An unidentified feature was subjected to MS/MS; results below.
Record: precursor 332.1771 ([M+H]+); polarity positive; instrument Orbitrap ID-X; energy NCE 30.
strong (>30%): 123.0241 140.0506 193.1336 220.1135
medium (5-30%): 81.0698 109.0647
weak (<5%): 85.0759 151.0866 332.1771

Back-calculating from [M+H]+, 332.1771 - 1.0073 yields a neutral mass of 331.1698 Da.
There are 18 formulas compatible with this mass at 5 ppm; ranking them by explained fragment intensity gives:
C18H22FN3O2 +0.7 ppm, 100%
C13H23ClFN7 +3.2 ppm, 96%
C15H23F2N3O3 -2.8 ppm, 78%
C12H28Cl2FN5 -2.3 ppm, 69%
Only C18H22FN3O2 explains m/z 109.0647, assigning it to C7H9O+; C13H23ClFN7 does not.
On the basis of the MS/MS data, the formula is C18H22FN3O2 (+0.7 ppm; 9 rings and double bonds).
Peak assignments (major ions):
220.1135 C13H15FNO+, loss of C5H8N2O
193.1336 C11H17N2O+, loss of C7H6FNO
151.0866 C8H11N2O+, loss of C10H12FNO
140.0506 C7H7FNO+, loss of C11H16N2O
123.0241 C7H4FO+, loss of C11H19N3O
109.0647 C7H9O+, loss of C11H14FN3O
81.0698 C6H9+, loss of C12H14FN3O2
Bond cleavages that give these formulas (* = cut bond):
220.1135 *C1(NC(=O)c2ccccc2F)CCCCC1
193.1336 *C1(c2nc(C(C)C)no2)CCCCC1
151.0866 *c1noc(C2(*)CCCCC2)n1
140.0506 *NC(=O)c1ccccc1F
The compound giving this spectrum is 2-FLUORO-N-{1-[3-(PROPAN-2-YL)-1,2,4-OXADIAZOL-5-YL]CYCLOHEXYL}BENZAMIDE, C18H22FN3O2, SMILES CC(C)c1noc(C2(NC(=O)c3ccccc3F)CCCCC2)n1.
